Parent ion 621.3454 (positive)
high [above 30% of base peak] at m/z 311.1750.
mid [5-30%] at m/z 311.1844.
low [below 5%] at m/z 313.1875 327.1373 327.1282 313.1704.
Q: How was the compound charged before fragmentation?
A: [2M+H]+
Q: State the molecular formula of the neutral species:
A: C19H22N2O2
Q: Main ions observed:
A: 311.1750 C19H23N2O2+
Q: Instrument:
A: Bruker timsTOF Pro 2
Q: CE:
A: 20 eV
Q: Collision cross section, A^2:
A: 248.6
